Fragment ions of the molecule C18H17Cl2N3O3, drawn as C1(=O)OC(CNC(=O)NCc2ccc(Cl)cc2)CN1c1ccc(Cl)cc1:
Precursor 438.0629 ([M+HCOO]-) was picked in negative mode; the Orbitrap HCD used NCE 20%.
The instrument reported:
44.998 11
126.011 2
181.053 9
183.032 2
221.048 3
225.043 68
348.066 100
